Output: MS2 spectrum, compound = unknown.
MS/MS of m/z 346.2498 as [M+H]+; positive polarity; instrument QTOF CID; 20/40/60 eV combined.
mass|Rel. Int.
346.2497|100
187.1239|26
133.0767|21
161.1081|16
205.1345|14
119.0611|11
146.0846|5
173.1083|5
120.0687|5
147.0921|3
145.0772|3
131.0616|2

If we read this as [M+H]+, the neutral should be 346.2498 - 1.0073 = 345.2425 Da.
Within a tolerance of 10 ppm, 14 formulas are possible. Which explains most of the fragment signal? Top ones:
C20H31N3O2 +2.6 ppm, 98%
C10H29F2N9O2 +3.8 ppm, 28%
C15H32ClN7 +5.1 ppm, 13%
The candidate C20H31N3O2 wins on explained fragment intensity; error +2.6 ppm, RDBE 7.
Explaining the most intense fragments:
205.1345 C12H17N2O+, loss of C8H15NO
187.1239 C12H15N2+, loss of C8H17NO2
173.1083 C11H13N2+, loss of C9H19NO2
161.1081 C10H13N2+, loss of C10H19NO2
146.0846 C9H10N2+, loss of C11H22NO2
133.0767 C8H9N2+, loss of C12H23NO2
119.0611 C7H7N2+, loss of C13H25NO2
Identity: N-(cyclohexylmethyl)-2-{[2-(4-hydroxypiperidin-1-yl)phenyl]amino}acetamide, C20H31N3O2, structure C1CC(O)CCN1c1ccccc1NCC(=O)NCC1CCCCC1.
